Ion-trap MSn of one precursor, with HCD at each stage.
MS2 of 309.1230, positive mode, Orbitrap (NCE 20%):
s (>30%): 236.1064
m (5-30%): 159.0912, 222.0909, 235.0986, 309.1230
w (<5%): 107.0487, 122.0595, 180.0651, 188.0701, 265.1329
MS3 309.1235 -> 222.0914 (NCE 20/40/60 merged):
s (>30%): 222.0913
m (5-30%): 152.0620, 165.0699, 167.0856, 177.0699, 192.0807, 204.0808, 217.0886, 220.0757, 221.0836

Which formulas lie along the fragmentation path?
C18H17N2O3+ -(C3H5NO2)-> C15H12NO+
{"adduct": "[M+H]+", "formula": "C18H16N2O3", "class": "Alkaloids and derivatives / Harmala alkaloids", "smiles": "O=C(O)C1Cc2c([nH]c3ccccc23)C(c2ccc(O)cc2)N1"}
